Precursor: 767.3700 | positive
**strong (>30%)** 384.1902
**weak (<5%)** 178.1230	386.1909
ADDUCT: [2M+H]+
NEUTRAL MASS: 383.1821
FORMULA: C19H24F3N3O2
FRAGMENTS: 178.1230 C11H16NO+
SMILES: O=C(NCc1cccnc1OCC(F)(F)F)N1CC2CC3CC(C2)CC1C3
INSTRUMENT: Bruker timsTOF Pro 2
COLLISION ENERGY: 40 eV
CCS: 266.6
